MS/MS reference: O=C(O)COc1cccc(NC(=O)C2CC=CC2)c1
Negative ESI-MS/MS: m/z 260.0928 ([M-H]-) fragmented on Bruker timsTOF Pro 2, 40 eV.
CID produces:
108.045 100 C6H6NO-
107.038 18 C6H5NO-
202.086 8 C12H12NO2-
134.025 6 C7H4NO2-
